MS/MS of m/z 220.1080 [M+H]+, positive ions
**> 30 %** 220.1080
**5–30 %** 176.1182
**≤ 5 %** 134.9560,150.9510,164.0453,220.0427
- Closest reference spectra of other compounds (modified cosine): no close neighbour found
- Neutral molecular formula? C11H13N3O2
- Detected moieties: carboxylic acid; pyridine
- Annotated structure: c1(C(=O)O)ccc2nnc(C(C)(C)C)n2c1
- MS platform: Orbitrap ID-X
- Energy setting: NCE 20%
